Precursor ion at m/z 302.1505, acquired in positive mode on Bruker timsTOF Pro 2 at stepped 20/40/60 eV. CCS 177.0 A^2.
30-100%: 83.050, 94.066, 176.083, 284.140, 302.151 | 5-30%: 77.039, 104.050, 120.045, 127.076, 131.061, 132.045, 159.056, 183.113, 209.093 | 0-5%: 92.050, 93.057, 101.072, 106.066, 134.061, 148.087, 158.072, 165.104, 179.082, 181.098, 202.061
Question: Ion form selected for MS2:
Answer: [M+H]+
Question: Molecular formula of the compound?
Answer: C16H19N3O3
Question: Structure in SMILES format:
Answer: O=C(Cc1noc(CC2CCOCC2)n1)Nc1ccccc1
Question: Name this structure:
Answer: 2-{5-[(oxan-4-yl)methyl]-1,2,4-oxadiazol-3-yl}-N-phenylacetamide
